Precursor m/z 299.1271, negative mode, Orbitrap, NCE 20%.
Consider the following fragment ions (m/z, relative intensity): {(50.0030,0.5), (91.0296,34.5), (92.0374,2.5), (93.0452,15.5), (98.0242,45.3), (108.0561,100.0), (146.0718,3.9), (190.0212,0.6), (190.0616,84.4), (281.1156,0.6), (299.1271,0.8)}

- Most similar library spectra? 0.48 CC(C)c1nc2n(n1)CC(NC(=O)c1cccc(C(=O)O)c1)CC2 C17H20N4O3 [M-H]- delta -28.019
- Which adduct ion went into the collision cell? [M-H]-
- Monoisotopic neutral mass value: 300.1335
- Formulas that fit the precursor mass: C9H19F3N6S (-0.1 ppm), C14H16N6O2 (+3.0 ppm), C8H18F2N6O4 (-4.6 ppm); 16 CHNOPSFCl formulas within 5 ppm
- Molecular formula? C14H16N6O2
- Sum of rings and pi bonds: 10
- Please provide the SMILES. O=C(CCC(=O)NN=Cc1ccc[nH]1)NN=Cc1ccc[nH]1
- Identity: N'1,N'4-bis(1H-pyrrol-2-ylmethylene)succinohydrazide
